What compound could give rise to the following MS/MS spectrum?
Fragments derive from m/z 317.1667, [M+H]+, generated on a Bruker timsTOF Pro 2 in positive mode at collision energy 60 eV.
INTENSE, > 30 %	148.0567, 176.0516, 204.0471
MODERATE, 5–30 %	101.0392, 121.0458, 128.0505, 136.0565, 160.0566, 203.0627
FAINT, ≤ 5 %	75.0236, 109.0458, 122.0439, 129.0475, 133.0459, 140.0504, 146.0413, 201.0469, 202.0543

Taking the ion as [M+H]+, the neutral mass is 317.1667 - 1.0073 = 316.1594 Da.
Exam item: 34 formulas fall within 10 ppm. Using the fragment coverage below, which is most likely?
C11H21FN8S +0.1 ppm, 65%
C18H21FN2O2 +2.3 ppm, 98%
C8H19F3N8O2 +3.5 ppm, 80%
The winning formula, C18H21FN2O2, shows a +2.3 ppm deviation and RDBE 9.
The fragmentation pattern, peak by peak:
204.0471 C11H7FNO2+, loss of C7H15N
203.0627 C11H8FN2O+, loss of C7H14O
176.0516 C10H7FNO+, loss of C8H15NO
160.0566 C10H7FN+, loss of C8H15NO2
148.0567 C9H7FN+, loss of C9H15NO2
146.0413 C9H5FN+, loss of C9H17NO2
136.0565 C8H7FN+, loss of C10H15NO2
109.0458 C7H6F+, loss of C11H16N2O2; fluorobenzyl
Which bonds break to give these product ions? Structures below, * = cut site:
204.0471 *C(=O)c1c[nH]c2c(C)cc(F)cc2c1=O
176.0516 *c1c[nH]c2c(C)cc(F)cc2c1=O
Everything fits c1c(F)cc(C)c2[nH]cc(C(=O)NC3CCCC3(C)C)c(=O)c12, a C18H21FN2O2 molecule.
